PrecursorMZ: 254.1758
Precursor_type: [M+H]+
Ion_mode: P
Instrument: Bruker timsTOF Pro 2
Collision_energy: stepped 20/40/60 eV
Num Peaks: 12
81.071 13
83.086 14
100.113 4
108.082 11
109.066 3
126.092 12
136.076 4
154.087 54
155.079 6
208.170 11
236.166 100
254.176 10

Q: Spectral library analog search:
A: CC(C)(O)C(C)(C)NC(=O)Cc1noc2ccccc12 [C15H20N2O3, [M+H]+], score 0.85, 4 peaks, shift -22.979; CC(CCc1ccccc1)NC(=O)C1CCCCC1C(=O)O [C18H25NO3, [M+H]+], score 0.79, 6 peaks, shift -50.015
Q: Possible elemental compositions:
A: C11H24FNO4 (-1.6 ppm), C14H23NO3 (+2.9 ppm), C12H25F2NS (+3.7 ppm), C9H24ClN5O (+6.3 ppm), C8H24N5O2P (+7.0 ppm); 8 CHNOPSFCl formulas within 10 ppm
Q: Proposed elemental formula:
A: C14H23NO3
Q: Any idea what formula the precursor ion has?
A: C14H24NO3+
Q: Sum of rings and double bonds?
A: 4
Q: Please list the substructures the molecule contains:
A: carboxylic acid; amide
Q: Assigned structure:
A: O=C(O)C1CCCC(C(=O)NC2CCCCC2)C1
Q: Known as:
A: 3-(cyclohexylcarbamoyl)cyclohexane-1-carboxylic acid
